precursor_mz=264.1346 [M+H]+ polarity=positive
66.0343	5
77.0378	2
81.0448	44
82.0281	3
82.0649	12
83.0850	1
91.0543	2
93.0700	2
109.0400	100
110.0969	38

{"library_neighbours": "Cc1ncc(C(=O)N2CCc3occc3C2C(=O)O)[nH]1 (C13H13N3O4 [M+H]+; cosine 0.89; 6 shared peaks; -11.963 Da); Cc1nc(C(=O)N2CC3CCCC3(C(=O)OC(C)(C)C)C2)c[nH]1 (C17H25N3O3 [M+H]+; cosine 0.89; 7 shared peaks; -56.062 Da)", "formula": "C13H17N3O3", "fragments": "110.0969 C7H12N+, 109.0400 C5H5N2O+, 81.0448 C4H5N2+", "smiles": "Cc1nc(C(=O)N2CCC3(C(=O)O)CCCC23)c[nH]1", "name": "rac-(3aR,6aS)-1-(2-methyl-1H-imidazole-4-carbonyl)-octahydrocyclopenta[b]pyrrole-3a-carboxylic acid", "instrument": "Bruker timsTOF Pro 2", "collision_energy": "60 eV", "ccs": "159.8"}
